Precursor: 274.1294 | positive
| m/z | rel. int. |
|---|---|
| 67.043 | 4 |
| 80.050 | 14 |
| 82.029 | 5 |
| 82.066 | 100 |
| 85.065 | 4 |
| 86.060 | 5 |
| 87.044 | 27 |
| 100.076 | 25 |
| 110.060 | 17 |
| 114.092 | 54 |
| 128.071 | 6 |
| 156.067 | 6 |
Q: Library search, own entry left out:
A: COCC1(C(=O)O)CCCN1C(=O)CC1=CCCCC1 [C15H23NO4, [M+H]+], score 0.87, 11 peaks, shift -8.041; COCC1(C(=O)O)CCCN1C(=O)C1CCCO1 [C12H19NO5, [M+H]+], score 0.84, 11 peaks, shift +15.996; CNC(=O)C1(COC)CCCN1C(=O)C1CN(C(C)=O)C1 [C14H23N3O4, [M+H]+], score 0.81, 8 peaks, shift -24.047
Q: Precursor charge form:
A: [M+H]+
Q: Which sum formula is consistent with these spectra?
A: C12H19NO6
Q: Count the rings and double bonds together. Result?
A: 4
Q: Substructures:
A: carboxylic acid; amide; methoxy; pyrrolidine
Q: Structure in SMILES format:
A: COCC1(C(=O)O)CCCN1C(=O)C1COCCO1
Q: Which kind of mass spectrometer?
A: Bruker timsTOF Pro 2
Q: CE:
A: 60 eV
Q: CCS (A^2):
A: 154.3
